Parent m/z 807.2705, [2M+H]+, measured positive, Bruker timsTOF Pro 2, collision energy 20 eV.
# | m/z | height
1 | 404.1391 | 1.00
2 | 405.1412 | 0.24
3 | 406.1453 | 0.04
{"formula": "C21H17F4N3O"}
